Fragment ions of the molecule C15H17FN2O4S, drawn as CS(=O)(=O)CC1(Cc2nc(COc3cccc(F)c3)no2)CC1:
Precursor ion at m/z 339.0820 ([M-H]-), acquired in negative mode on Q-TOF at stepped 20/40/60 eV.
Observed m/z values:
S (30-100%): m/z 78.9864 [CH3O2S-]
M (5-30%): m/z 63.9634 [O2S-],111.0242
W (0-5%): m/z 122.0604 [C7H8NO-],134.0487 [C7H6N2O-],161.0735,163.0865 [C9H11N2O-],163.0905
